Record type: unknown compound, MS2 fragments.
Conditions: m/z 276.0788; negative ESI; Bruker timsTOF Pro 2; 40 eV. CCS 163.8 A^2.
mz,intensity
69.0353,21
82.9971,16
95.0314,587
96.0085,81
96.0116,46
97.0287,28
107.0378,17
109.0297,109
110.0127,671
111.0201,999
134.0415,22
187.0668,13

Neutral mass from [M-H]-: 276.0788 + 1.0073 = 277.0861 Da.
For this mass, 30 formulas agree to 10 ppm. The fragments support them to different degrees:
C13H12FN3O3 -0.7 ppm, 99%
C8H13ClFN7O +2.4 ppm, 99%
C7H13FN7O2P +3.0 ppm, 99%
C10H13F2N3O4 -4.8 ppm, 99%
C9H8FN9O +9.0 ppm, 99%
Candidates C13H12FN3O3 and C10H13F2N3O4 explain the spectrum equally; C13H12FN3O3 is correct (-0.7 ppm, RDBE 9).
Proposed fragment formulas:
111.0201 C4H3N2O2-, loss of C9H8FNO
110.0127 C4H2N2O2-, loss of C9H9FNO
96.0085 C4H2NO2-, loss of C9H9FN2O
95.0314 C6H4F-, loss of C7H7N3O3
Structural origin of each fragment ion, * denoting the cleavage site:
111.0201 *n1[nH]c(=O)ccc1=O
110.0127 *n1[nH]c(=O)ccc1=O
95.0314 *c1cccc(F)c1
Result: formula C13H12FN3O3, SMILES O=C(Cn1[nH]c(=O)ccc1=O)NCc1cccc(F)c1
